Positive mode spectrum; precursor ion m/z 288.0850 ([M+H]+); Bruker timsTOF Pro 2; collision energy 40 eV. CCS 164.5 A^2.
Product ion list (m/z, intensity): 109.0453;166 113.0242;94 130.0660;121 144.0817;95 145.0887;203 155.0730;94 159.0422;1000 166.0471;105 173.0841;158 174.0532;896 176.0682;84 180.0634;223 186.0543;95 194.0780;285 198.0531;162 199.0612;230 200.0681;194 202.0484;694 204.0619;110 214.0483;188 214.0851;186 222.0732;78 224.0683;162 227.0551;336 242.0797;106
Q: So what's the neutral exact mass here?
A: 287.0769
Q: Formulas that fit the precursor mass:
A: C10H22ClNO2S2 (-1.1 ppm), C13H12F3NO3 (+2.8 ppm), C10H17Cl2F2N3 (+3.4 ppm), C11H9N7O3 (+3.6 ppm), C8H13N7O3S (-8.1 ppm); 41 CHNOPSFCl formulas within 10 ppm
Q: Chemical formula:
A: C13H12F3NO3
Q: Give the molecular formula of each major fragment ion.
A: 202.0484 C9H7F3NO+, 174.0532 C8H7F3N+, 159.0422 C8H6F3+
Q: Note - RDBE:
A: 7
Q: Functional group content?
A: carboxylic acid; amide; benzene ring; trifluoromethyl
Q: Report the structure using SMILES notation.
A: Cc1c(NC(=O)C2CC2C(=O)O)cccc1C(F)(F)F
